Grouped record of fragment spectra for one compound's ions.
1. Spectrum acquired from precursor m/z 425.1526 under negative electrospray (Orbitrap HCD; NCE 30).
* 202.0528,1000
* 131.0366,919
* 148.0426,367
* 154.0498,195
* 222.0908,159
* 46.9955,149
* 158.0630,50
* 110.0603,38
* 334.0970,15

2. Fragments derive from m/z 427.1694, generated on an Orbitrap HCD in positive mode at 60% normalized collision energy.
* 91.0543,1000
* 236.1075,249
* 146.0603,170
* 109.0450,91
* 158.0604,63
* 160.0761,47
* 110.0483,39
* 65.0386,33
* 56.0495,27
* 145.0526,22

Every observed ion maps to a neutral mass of 426.1599 from 425.1526 as [M-H]-; 426.1621 from 427.1694 as [M+H]+.
Assigned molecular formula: C23H26N2O4S. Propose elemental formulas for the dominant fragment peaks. from the [M-H]- precursor, 222.0908 C15H12NO-; 202.0528 C8H12NO3S-; 154.0498 C7H8NO3-; 148.0426 C5H10NO2S-; 131.0366 C8H5NO-. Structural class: Organic acids and derivatives > Carboxylic acids and derivatives > Amino acids, peptides, and analogues. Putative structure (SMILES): CSCCC(NC(=O)CCn1ccc2ccc(OCc3ccccc3)cc21)C(=O)O.
